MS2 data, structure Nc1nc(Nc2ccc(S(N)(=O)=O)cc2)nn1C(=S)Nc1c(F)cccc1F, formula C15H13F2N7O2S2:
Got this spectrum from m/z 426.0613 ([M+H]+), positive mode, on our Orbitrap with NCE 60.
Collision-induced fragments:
intense (30-100%): m/z 132.056 174.078 175.085
moderate (5-30%): m/z 133.063 190.073
faint (0-5%): m/z 58.040 105.044 118.052 157.051 255.067
